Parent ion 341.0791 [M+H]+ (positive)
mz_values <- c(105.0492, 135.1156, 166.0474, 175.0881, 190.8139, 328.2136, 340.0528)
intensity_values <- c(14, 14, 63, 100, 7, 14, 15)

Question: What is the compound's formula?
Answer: C12H15F3N2O4S
Question: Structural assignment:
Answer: O=C(NC1(C(=O)O)CCSC1)C1CC(=O)N(CC(F)(F)F)C1
Question: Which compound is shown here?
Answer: 3-[5-oxo-1-(2,2,2-trifluoroethyl)pyrrolidine-3-amido]thiolane-3-carboxylic acid
Question: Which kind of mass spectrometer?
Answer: Bruker timsTOF Pro 2
Question: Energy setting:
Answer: stepped 20/40/60 eV
Question: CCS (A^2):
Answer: 192.1
